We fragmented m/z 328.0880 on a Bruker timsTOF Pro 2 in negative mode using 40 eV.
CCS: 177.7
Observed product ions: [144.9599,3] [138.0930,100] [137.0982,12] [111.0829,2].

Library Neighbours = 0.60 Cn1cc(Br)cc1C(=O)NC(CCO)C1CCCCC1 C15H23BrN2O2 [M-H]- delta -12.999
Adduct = [M-H]-
Formula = C16H21Cl2NO2
Fragments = 138.0930 C8H12NO-, 137.0982 C9H13O-
Smiles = O=C(NC(CCO)C1CCCCC1)c1ccc(Cl)cc1Cl
